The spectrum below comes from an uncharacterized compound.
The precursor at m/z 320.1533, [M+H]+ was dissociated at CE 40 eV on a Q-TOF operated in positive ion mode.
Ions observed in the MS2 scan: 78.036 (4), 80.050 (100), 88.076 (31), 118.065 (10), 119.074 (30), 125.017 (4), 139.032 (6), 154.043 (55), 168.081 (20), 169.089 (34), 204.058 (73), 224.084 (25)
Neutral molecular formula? C17H22ClN3O. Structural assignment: Clc1ccc(C(CNCc2cc[nH]c2)N2CCOCC2)cc1. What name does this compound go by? [2-(4-chlorophenyl)-2-(morpholin-4-yl)ethyl][(1H-pyrrol-3-yl)methyl]amine.
